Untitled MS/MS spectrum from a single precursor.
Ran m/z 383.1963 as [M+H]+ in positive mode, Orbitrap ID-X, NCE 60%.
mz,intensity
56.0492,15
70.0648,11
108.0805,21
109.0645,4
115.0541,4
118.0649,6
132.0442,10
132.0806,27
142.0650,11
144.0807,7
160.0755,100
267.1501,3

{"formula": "C22H26N2O4", "smiles": "C=CC1CN2CCC3(C(=O)Nc4ccccc43)C2CC1C(=COC)C(=O)OC"}
